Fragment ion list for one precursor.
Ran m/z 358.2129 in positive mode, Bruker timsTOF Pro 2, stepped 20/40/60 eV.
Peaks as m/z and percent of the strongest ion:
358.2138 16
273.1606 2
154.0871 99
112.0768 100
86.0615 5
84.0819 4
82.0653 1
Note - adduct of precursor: [M+H]+
Best-fit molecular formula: C20H27N3O3
What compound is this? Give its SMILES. C1CCC(=O)N1C(C)CC(=O)N1CCC(C(=O)Nc2ccccc2)CC1
